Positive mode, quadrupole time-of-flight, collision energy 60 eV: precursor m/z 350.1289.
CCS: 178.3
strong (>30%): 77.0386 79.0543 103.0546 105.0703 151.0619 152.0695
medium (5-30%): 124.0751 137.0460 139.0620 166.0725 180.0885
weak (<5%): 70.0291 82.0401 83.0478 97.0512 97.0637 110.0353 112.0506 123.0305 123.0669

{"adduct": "[M+H]+", "formula": "C15H19N5O3S", "smiles": "CCc1ccccc1S(=O)(=O)N(C)Cc1nnc2n1CCNC2=O"}
